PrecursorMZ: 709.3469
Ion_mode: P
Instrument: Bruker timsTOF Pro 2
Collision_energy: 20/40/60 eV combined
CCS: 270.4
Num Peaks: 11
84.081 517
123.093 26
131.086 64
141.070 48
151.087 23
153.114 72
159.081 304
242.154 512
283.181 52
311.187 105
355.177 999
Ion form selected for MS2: [2M+H]+. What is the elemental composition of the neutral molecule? C19H22N4O3. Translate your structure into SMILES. Cc1cccc(C2CC2C(=O)N2CCCC(n3cc(C(=O)O)nn3)C2)c1.
